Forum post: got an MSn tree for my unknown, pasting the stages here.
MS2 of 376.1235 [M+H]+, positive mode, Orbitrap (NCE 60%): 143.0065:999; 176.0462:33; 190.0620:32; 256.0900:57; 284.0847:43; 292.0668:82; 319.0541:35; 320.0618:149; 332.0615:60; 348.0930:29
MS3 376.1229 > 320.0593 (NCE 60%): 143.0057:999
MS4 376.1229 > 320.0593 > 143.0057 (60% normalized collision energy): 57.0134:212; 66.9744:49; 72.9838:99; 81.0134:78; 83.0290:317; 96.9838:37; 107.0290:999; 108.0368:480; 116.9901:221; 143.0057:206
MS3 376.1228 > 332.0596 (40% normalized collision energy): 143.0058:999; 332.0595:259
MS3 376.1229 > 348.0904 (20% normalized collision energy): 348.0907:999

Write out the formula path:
C19H20ClFN3O2+ -(C4H8)-> C15H12ClFN3O2+ -(C8H7N3O2)-> C7H5ClF+
C19H20ClFN3O2+ -(C3H8)-> C16H12ClFN3O2+
C19H20ClFN3O2+ -(C2H4)-> C17H16ClFN3O2+
{"formula": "C19H19ClFN3O2", "smiles": "CCOc1cc2ncnc(NCc3c(F)cccc3Cl)c2cc1OCC"}
